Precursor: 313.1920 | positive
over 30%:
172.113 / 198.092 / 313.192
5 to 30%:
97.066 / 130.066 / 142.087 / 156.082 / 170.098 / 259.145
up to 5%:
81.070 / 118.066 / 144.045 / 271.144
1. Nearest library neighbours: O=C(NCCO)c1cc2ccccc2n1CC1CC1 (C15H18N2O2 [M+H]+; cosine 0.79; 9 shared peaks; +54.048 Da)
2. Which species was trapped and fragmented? [M+H]+
3. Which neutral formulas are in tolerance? C14H27F3N2S (+0.1 ppm), C19H24N2O2 (+3.0 ppm), C14H25ClN6 (+5.8 ppm); 26 CHNOPSFCl formulas within 10 ppm
4. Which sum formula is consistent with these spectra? C19H24N2O2
5. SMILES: O=C(NCCC1CCCO1)c1cc2ccccc2n1CC1CC1
6. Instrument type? Bruker timsTOF Pro 2
7. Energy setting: 20 eV
8. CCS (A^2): 175.9
